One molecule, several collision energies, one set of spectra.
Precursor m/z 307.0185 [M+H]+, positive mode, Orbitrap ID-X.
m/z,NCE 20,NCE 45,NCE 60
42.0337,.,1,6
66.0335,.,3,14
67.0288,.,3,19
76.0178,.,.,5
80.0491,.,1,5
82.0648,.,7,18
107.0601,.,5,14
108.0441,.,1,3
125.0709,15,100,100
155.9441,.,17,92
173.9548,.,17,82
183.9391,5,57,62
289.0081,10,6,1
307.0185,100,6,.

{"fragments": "183.9391 C6H3BrNO+; 155.9441 C5H3BrN+; 107.0601 C6H7N2+", "formula": "C12H11BrN4O", "smiles": "Cc1cc(C)nc(NC(=O)c2cncc(Br)c2)n1"}
